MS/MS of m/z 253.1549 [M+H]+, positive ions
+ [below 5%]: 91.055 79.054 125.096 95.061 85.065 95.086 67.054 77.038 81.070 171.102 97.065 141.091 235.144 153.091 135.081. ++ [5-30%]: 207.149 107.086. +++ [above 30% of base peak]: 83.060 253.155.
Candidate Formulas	C13H20N2O3 (+0.9 ppm), C11H25O4P (-5.6 ppm), C11H17FN6 (-8.9 ppm); 10 CHNOPSFCl formulas within 10 ppm
Formula	C13H20N2O3
Neutral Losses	CH2O2 (formic acid (or H2O + CO)) to 207.149
Name	2-methyl-2-(4-methyl-1H-pyrazol-1-yl)-3-(oxan-4-yl)propanoic acid
Smiles	Cc1cnn(C(C)(CC2CCOCC2)C(=O)O)c1
Instrument	Bruker timsTOF Pro 2
Collision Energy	stepped 20/40/60 eV
Ccs	157.1
